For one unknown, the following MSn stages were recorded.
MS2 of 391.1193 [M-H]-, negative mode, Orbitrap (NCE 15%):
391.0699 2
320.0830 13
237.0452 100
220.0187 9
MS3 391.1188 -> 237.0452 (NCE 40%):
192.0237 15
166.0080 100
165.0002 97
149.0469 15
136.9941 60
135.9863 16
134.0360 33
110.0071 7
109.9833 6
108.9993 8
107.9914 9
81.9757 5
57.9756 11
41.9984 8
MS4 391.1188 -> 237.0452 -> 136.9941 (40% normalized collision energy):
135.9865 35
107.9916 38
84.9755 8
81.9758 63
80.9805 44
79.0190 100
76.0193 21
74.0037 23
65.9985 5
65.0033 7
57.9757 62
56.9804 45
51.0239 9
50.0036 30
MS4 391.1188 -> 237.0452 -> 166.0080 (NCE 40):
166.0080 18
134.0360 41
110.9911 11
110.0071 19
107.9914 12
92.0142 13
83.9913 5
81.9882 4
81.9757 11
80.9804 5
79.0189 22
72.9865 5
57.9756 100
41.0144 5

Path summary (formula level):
C16H19N6O4S- -(C7H10N2O2)-> C9H9N4O2S- -(C3H5NO)-> C6H4N3OS-
1. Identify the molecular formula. C16H20N6O4S
2. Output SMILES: CC(Sc1nnc(-c2ccco2)n1CCC(N)=O)C(=O)NC(=O)NC1CC1
